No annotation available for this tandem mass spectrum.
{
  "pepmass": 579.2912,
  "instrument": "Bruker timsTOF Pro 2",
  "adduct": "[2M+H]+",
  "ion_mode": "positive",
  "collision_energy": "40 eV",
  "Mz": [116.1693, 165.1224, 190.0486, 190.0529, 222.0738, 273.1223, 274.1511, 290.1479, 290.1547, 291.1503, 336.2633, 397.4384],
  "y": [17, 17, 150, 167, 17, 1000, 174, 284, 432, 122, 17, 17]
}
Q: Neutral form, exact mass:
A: 289.1426
Q: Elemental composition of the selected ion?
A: C30H39N6O6+
Q: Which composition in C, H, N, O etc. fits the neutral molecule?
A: C15H19N3O3
Q: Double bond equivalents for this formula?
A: 8
Q: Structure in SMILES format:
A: NCC(NC(=O)c1ccc(N2CCOC2=O)cc1)C1CC1
Q: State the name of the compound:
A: N-(2-amino-1-cyclopropylethyl)-4-(2-oxo-1,3-oxazolidin-3-yl)benzamide
